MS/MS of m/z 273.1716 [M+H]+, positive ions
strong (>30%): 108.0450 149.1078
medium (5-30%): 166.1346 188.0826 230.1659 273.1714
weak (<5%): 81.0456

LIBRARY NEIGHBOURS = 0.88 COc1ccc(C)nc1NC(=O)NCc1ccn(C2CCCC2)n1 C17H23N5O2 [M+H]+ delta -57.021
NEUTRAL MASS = 272.1637
FORMULA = C15H20N4O
SMILES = Cc1[nH]ccc1C(=O)NCc1ccn(C2CCCC2)n1
INSTRUMENT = Bruker timsTOF Pro 2
COLLISION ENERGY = 20 eV
CCS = 164.8
